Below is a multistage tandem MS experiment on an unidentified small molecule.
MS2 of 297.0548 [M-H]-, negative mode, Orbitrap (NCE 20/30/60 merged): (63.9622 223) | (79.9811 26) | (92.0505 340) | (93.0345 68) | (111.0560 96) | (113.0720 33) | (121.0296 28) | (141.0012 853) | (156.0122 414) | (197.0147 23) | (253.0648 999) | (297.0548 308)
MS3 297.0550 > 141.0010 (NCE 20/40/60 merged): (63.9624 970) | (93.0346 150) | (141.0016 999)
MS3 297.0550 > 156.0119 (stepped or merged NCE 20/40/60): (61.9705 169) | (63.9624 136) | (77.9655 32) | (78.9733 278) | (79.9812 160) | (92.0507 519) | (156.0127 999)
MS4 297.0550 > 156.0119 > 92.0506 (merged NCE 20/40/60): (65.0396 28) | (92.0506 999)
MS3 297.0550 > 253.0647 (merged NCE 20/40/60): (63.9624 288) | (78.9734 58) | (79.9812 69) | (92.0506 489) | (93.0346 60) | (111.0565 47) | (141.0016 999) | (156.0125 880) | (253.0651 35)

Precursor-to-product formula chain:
C12H13N2O5S- -(C6H8N2O3)-> C6H5O2S-
C12H13N2O5S- -(C6H7NO3)-> C6H6NO2S-
C12H13N2O5S- -(CO2)-> C11H13N2O3S-
1. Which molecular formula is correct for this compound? C12H14N2O5S
2. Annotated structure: O=C(CNS(=O)(=O)c1ccc(C(=O)O)cc1)NC1CC1
